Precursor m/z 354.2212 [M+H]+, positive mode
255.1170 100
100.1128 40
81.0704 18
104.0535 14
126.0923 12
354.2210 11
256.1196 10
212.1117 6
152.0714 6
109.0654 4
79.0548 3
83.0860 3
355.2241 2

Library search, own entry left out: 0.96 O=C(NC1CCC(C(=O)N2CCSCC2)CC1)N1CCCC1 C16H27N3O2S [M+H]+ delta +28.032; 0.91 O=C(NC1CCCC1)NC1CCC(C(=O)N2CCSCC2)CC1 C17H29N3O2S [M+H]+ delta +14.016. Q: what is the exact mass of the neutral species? 353.2137. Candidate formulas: C18H31N3O2S (+0.6 ppm), C17H33ClFNO3 (+1.8 ppm), C13H26F3N7O (-3.3 ppm), C15H29F2N3O4 (+3.7 ppm); 29 CHNOPSFCl formulas within 10 ppm. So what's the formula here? C18H31N3O2S. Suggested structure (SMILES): C1(NC(=O)N2CCC(C)CC2)CCC(C(=O)N2CCSCC2)CC1. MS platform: Bruker timsTOF Pro 2. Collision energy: 20/40/60 eV combined. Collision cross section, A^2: 191.8.
